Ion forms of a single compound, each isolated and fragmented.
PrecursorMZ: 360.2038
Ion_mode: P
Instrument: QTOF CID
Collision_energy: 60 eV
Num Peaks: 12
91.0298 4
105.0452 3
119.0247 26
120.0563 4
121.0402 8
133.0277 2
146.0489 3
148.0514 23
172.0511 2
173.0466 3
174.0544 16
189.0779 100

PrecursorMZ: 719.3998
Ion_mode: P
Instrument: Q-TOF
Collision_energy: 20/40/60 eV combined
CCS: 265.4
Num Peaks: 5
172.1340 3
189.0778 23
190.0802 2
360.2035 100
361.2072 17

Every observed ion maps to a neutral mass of 359.1965 from 360.2038 as [M+H]+, 359.1963 from 719.3998 as [2M+H]+.
Q: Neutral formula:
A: C18H25N5O3
Q: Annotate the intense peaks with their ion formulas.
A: from the [2M+H]+ precursor, 360.2035 C18H26N5O3+; 189.0778 C9H9N4O+
Q: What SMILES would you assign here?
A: Cc1nn(C)c2ncc(NC(=O)N3CC(C)(C)OC4(CCOC4)C3)cc12
